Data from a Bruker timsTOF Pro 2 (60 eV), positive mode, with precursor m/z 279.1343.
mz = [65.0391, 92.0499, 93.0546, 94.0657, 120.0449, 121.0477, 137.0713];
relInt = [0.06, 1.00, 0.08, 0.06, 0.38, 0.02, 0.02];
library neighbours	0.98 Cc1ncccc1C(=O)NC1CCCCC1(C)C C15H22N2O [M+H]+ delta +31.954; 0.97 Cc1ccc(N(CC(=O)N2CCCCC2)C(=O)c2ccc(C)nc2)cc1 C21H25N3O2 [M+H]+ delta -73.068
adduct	[M+H]+
candidate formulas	C14H18N2O4 (+1.3 ppm), C17H17F3 (-4.4 ppm), C12H23O5P (-4.6 ppm), C13H23ClO4 (-5.3 ppm), C9H18F4N2O3 (+6.0 ppm); 18 CHNOPSFCl formulas within 10 ppm
formula	C14H18N2O4
precursor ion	C14H19N2O4+
fragments	120.0449 C7H6NO+; 92.0499 C6H6N+; 65.0391 C5H5+
rdbe	7
name	2-[4-(4-methylpyridine-3-amido)oxan-4-yl]acetic acid
smiles	Cc1ccncc1C(=O)NC1(CC(=O)O)CCOCC1
